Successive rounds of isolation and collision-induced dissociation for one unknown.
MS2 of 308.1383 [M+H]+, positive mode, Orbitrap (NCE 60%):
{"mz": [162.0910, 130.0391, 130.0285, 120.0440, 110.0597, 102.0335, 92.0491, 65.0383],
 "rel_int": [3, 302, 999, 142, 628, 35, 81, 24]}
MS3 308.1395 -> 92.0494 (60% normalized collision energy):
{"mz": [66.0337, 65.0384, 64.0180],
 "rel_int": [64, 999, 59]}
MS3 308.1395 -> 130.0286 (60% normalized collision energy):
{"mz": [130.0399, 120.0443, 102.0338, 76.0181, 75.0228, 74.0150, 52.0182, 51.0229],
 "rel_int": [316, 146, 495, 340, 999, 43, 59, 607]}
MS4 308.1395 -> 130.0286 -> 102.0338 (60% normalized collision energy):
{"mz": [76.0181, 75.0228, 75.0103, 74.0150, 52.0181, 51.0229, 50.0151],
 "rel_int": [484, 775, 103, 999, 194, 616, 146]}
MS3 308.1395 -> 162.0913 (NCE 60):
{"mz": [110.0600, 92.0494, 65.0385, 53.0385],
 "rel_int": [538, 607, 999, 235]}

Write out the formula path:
C18H18N3O2+ -(C12H12N2O2)-> C6H6N+
C18H18N3O2+ -(C10H14N2O)-> C8H4NO+ -(CO)-> C7H4N+
C18H18N3O2+ -(C8H6N2O)-> C10H12NO+
Question: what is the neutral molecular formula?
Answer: C18H17N3O2
Question: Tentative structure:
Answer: c1cc(C(=O)N2CCC(Oc3cccc(C)n3)C2)ccc1C#N
